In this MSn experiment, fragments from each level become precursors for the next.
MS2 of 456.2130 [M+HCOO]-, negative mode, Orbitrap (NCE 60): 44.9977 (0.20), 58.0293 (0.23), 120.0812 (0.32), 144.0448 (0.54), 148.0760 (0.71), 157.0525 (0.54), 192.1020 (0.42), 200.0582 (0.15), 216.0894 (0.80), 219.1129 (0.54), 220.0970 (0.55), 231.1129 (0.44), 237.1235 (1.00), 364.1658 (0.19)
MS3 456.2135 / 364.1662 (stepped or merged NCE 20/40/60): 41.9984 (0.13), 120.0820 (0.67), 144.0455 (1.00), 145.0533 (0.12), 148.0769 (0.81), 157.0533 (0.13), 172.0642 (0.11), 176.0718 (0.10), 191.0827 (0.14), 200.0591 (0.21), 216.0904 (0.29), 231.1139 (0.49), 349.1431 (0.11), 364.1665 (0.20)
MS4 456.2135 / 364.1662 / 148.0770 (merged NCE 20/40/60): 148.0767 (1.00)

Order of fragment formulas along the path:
C24H30N3O6-, minus C3H8O3 gives C21H22N3O3-, minus C12H12N2O2 gives C9H10NO-
FORMULA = C23H29N3O4
NAME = ETHYL 5-(2-{[2-(5-METHOXY-1H-INDOL-3-YL)ETHYL]CARBAMOYL}ETHYL)-2,4-DIMETHYL-1H-PYRROLE-3-CARBOXYLATE
SMILES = CCOC(=O)c1c(C)[nH]c(CCC(=O)NCCc2c[nH]c3ccc(OC)cc23)c1C
